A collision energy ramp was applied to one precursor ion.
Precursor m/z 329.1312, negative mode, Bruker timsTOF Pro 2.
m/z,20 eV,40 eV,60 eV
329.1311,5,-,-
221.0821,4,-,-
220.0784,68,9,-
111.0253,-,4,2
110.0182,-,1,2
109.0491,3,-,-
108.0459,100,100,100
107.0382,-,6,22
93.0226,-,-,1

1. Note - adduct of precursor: [M-H]-
2. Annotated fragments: 220.0784 C12H11FNO2-; 108.0459 C6H6NO-
3. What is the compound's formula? C18H19FN2O3
4. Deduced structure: Cc1cnccc1OC1CCN(C(=O)c2cccc(F)c2O)CC1
